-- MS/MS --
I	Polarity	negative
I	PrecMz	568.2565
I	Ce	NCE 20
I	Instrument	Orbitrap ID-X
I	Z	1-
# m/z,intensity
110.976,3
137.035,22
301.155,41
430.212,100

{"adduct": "[M-H]-", "formula": "C32H35N5O5", "rdbe": "18", "smiles": "COc1ccc(C2(CNC(=O)C(Cc3c[nH]c4ccccc34)NC(=O)Nc3ccc([N+](=O)[O-])cc3)CCCCC2)cc1", "name": "ML-18"}
